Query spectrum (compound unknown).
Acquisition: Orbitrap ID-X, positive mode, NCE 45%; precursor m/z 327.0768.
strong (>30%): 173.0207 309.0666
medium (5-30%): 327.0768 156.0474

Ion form [M+H]+; neutral M computed as 327.0768 - 1.0073 = 326.0695.
Mass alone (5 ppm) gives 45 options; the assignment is C15H13F3N2OS, error -1.7 ppm, RDBE 9.
Consistent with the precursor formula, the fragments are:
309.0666 C15H12F3N2S+, loss of water (H2O)
173.0207 C8H4F3O+, loss of C7H10N2S
Structural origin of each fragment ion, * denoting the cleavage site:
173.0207 *C(=O)c1cccc(C(F)(F)F)c1
Answer: C15H13F3N2OS, O=C(Nc1nc2c(s1)CCCC2)c1cccc(C(F)(F)F)c1
